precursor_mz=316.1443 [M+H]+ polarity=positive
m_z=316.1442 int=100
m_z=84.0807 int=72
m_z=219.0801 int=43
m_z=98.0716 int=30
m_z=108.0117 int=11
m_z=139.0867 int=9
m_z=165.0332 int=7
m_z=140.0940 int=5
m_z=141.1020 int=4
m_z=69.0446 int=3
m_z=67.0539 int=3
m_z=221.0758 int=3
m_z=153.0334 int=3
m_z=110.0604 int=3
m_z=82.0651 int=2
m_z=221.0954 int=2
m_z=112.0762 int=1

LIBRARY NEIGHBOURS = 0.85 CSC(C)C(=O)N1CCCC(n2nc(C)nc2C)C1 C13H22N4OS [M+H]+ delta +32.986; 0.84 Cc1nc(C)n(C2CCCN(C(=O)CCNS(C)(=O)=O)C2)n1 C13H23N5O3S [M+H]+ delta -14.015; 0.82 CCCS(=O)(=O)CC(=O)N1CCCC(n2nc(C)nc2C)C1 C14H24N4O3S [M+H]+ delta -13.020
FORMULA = C12H21N5O3S
SMILES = Cc1nc(C)n(C2CCCN(C(=O)CNS(C)(=O)=O)C2)n1
INSTRUMENT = Bruker timsTOF Pro 2
COLLISION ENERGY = 20/40/60 eV combined
CCS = 161.6
